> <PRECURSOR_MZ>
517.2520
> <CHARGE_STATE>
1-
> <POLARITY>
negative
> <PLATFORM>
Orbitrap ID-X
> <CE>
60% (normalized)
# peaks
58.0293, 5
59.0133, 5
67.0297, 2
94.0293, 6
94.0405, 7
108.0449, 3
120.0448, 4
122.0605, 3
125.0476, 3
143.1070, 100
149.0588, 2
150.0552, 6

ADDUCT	[M+HCOO]-
FORMULA	C21H36N4O8
CLASS	Fatty acid esters
SMILES	C1(C(OC)C(O)COC(=O)CCCCCCC)OC(C(=O)O)=CC(N=C(N)N)C1NC(C)=O
NAME	Laninamivir octanoate
